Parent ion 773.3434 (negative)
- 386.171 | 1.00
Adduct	[2M-H]-
Formula	C21H23F2N3O2
Instrument	Bruker timsTOF Pro 2
Collision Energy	20 eV
Ccs	276.0
